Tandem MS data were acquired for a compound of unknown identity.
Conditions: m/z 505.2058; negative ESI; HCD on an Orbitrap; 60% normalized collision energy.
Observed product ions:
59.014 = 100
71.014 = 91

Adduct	[M+Cl]-
Formula	C20H38O12
Rdbe	2
Groups	alcohol, glycoside
Smiles	CC(C)CCC(O)CCOC1OC(CO)C(O)C(O)C1OC1OC(CO)C(O)C(O)C1O
